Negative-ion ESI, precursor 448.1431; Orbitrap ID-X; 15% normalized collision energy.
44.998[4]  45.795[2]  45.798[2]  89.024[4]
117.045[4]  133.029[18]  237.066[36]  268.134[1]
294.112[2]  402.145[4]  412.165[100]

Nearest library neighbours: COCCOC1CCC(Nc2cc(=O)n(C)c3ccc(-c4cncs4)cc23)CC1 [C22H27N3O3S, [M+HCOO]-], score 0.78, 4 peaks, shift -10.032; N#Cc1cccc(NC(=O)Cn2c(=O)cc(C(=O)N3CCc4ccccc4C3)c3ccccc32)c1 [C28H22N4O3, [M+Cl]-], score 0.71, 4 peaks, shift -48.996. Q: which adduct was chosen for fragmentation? [M+Cl]-. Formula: C25H23N3O3. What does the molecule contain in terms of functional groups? amide, nitrile, benzene ring. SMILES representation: C(=O)(COc1ccccc1C(=O)Nc1ccc(C#N)cc1)Nc1c(C)cccc1CC.
